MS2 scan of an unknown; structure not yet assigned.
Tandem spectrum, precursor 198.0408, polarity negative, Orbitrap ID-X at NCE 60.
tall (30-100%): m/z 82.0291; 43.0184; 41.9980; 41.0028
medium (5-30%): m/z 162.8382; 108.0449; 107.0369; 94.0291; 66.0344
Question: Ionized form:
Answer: [M-H]-
Question: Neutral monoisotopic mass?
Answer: 199.0481
Question: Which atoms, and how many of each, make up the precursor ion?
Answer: C8H8NO5-
Question: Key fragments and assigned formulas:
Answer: 108.0449 C6H6NO-, 82.0291 C4H4NO-, 66.0344 C4H4N-, 43.0184 C2H3O-, 41.9980 CNO-, 41.0028 C2HO-
Question: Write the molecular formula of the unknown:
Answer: C8H9NO5
Question: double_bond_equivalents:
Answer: 5
Question: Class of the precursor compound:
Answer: Carboxylic acids and derivatives / Amino acids, peptides, and analogues
Question: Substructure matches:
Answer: carboxylic acid, lactam, alcohol
Question: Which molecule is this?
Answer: Clavulanic acid
Question: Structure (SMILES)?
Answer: O=C(O)C1C(=CCO)OC2CC(=O)N21
